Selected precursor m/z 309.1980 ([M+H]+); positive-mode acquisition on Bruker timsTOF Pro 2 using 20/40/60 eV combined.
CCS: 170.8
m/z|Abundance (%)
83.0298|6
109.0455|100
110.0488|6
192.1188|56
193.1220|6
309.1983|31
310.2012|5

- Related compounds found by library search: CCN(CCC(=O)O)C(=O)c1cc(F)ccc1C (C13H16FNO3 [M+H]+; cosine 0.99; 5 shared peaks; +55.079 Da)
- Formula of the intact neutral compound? C17H25FN2O2
- Proposed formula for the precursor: C17H26FN2O2+
- Which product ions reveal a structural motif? 109.0455 = fluorobenzyl
- SMILES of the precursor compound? OC1(CNC2CCN(Cc3cccc(F)c3)CC2)CCOC1
